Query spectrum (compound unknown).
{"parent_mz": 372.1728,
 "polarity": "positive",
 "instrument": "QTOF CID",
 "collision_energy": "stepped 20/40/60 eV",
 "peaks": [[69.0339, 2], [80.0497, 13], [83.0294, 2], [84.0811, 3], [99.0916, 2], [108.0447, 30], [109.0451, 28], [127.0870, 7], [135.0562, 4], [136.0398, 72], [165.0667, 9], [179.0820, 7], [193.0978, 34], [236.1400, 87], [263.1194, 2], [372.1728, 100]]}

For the [M+H]+ case the neutral comes to 372.1728 - 1.0073 = 371.1655 Da.
Accurate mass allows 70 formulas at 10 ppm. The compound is C20H22FN3O3 (+2.7 ppm, 11 rings plus double bonds).
Peak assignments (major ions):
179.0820 C9H11N2O2+, loss of C11H12FNO
136.0398 C7H6NO2+, loss of C13H17FN2O
127.0870 C6H11N2O+, loss of C14H12FNO2
109.0451 C7H6F+, loss of C13H17N3O3; fluorobenzyl
108.0447 C6H6NO+, loss of C14H17FN2O2
80.0497 C5H6N+, loss of C15H17FN2O3
Assign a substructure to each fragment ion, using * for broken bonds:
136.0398 *C(=O)c1ncoc1C1CC1
109.0451 *Cc1cccc(F)c1
108.0447 *c1ncoc1C1CC1
Conclusion: 1-[4-(5-cyclopropyl-1,3-oxazole-4-carbonyl)-1,4-diazepan-1-yl]-2-(3-fluorophenyl)ethan-1-one, C20H22FN3O3, C(=O)(Cc1cccc(F)c1)N1CCCN(C(=O)c2ncoc2C2CC2)CC1.
